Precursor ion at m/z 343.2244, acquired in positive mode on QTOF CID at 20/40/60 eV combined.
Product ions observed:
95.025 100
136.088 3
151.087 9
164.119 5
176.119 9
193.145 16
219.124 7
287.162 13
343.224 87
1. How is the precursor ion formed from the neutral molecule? [M+H]+
2. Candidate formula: C18H26N6O
3. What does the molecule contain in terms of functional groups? amide; piperidine; pyrazole
4. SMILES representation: CC(C)(C)n1cc(C(=O)N2CCCC(c3nnc4n3CCC4)C2)cn1
5. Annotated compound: 1-(1-tert-butyl-1H-pyrazole-4-carbonyl)-3-{5H,6H,7H-pyrrolo[2,1-c][1,2,4]triazol-3-yl}piperidine
